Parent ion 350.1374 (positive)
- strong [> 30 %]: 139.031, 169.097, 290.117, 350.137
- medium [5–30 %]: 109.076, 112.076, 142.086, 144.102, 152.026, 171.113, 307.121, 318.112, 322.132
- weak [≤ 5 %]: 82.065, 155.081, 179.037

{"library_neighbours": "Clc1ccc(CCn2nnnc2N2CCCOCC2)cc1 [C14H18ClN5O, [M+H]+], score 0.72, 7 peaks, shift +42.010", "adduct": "[M+H]+", "candidate_formulas": "C16H28ClNOS2 (+0.1 ppm), C13H24Cl2F3N3 (+0.5 ppm), C16H20ClN5O2 (-1.2 ppm), C8H22Cl2FN9O (-2.1 ppm), C13H26ClF2NO3S (+3.2 ppm); 37 CHNOPSFCl formulas within 5 ppm", "formula": "C16H20ClN5O2", "smiles": "COC(=O)C1CCN(c2nnnn2CCc2ccc(Cl)cc2)CC1", "instrument": "Orbitrap ID-X", "collision_energy": "NCE 20%"}
